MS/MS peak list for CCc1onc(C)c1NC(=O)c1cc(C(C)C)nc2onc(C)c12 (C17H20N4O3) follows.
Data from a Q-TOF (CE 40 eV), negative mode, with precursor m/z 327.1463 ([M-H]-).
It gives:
- 80.051 ... 15
- 106.066 ... 5
- 116.051 ... 3
- 118.030 ... 8
- 119.038 ... 76
- 134.061 ... 100
- 161.071 ... 10
- 171.057 ... 3
- 175.088 ... 12
- 186.068 ... 31
- 189.067 ... 6
- 198.067 ... 12
- 203.082 ... 6
- 212.083 ... 5
- 214.062 ... 9
- 215.070 ... 12
- 218.083 ... 3
- 227.093 ... 8
- 228.113 ... 4
- 253.110 ... 5
CCS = 182.2
